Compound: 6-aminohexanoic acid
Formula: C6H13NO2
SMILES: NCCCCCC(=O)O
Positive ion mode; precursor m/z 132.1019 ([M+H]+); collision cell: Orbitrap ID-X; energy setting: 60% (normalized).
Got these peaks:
41.0384:100[C3H5+] 55.0539:59[C4H7+] 69.0695:27[C5H9+] 95.0486:19 79.0538:16[C6H7+] 55.0175:12[C3H3O+] 73.0644:10[C4H9O+] 67.0538:9[C5H7+]
